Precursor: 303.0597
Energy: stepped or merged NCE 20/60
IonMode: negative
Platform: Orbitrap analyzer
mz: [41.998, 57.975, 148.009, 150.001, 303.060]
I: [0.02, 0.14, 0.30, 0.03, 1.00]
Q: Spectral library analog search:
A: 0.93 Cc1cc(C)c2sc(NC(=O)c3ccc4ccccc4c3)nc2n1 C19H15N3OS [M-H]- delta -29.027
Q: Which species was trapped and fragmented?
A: [M-H]-
Q: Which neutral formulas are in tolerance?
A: C18H12N2OS (-0.2 ppm), C8H16ClF2N4O2P (+0.8 ppm), C17H14ClFO2 (+1.1 ppm), C10H22ClO4PS (+1.6 ppm), C8H21N2O4PS2 (-3.5 ppm); 33 CHNOPSFCl formulas within 5 ppm
Q: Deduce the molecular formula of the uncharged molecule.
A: C18H12N2OS
Q: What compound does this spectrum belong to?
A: N-(1,3-benzothiazol-2-yl)naphthalene-2-carboxamide
Q: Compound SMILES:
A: O=C(Nc1nc2ccccc2s1)c1ccc2ccccc2c1
